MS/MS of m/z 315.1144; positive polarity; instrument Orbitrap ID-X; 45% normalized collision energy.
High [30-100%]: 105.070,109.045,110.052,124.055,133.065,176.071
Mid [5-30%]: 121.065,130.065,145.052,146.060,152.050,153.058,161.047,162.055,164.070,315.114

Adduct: [M+H]+
Formula: C17H15FN2O3
Smiles: O=C(COc1cccc2c1CCNC2=O)Nc1ccc(F)cc1
